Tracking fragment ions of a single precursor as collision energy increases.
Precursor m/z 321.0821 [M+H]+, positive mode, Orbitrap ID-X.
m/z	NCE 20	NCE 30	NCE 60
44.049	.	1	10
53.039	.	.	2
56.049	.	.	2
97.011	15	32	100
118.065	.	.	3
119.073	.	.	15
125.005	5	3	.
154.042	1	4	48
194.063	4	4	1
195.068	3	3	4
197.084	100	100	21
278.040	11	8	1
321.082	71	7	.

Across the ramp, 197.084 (C10H14ClN2+) is the base peak at the low end and 97.011 (C5H5S+) at the high end.
Question: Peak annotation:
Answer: 278.040 C14H13ClNOS+; 197.084 C10H14ClN2+; 154.042 C8H9ClN+; 119.073 C8H9N+; 97.011 C5H5S+; 44.049 C2H6N+
Question: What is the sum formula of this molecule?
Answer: C16H17ClN2OS
Question: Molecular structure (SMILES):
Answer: C1CN(c2cccc(Cl)c2)CCN1C(=O)Cc1cccs1
